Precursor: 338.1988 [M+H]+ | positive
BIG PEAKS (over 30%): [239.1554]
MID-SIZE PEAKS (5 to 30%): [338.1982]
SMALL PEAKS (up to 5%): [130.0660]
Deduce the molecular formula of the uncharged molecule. C19H23N5O
Present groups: tertiary amine, nitrile, benzene ring, pyrrolidine
Structure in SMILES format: Cc1cc(CN2CCC(C3CC3)C2c2n[nH]c(=O)n2C)ccc1C#N
Instrument: Bruker timsTOF Pro 2
Which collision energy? 20 eV
CCS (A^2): 183.9
